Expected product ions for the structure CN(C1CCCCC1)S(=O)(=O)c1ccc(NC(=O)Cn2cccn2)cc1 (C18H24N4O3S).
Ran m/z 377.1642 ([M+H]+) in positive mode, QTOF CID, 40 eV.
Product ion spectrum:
264.0441 <0.675>
216.0775 <0.873>
200.0826 <0.759>
156.0119 <0.179>
132.0449 <0.842>
120.0450 <0.175>
104.0502 <0.186>
81.0456 <1.000>
